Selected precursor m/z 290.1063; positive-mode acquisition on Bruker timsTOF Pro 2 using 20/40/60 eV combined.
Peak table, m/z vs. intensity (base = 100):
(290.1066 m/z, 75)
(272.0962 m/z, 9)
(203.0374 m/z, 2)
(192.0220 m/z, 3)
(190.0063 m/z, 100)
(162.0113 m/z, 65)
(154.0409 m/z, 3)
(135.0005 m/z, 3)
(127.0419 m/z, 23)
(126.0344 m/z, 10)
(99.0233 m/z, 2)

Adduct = [M+H]+
Precursor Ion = C15H17ClN3O+
Formula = C15H16ClN3O
Groups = amide, primary amine, benzene ring, pyridine, pyrrolidine, aryl chloride
Smiles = NCC1CCN(C(=O)c2cc(Cl)cc3cccnc23)C1
